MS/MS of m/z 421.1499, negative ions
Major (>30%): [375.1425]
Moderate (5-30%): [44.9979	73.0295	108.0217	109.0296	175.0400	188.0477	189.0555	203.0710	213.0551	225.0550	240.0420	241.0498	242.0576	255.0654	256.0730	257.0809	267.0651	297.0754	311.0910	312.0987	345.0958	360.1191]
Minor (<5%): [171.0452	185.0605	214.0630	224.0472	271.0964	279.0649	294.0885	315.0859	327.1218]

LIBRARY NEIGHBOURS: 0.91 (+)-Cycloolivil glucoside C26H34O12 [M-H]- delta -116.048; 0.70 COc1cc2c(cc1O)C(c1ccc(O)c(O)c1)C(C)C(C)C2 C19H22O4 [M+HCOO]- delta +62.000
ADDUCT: [M+HCOO]-
FORMULA: C20H24O7
FRAGMENTS: 375.1425 C20H23O7-, 256.0730 C15H12O4-, 241.0498 C14H9O4-
NEUTRAL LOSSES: CH2O2 (formic acid from the adduct) to 375.1425
CLASS: 9,9p-dihydroxyaryltetralin lignans
NP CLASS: Shikimates and Phenylpropanoids; Lignans
SMILES: COc1cc(C2c3cc(O)c(OC)cc3CC(O)(CO)C2CO)ccc1O
NAME: Cycloolivil
INSTRUMENT: Orbitrap ID-X, MSn scans merged into one pseudo-MS2
COLLISION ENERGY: NCE 15/20/40/60 merged
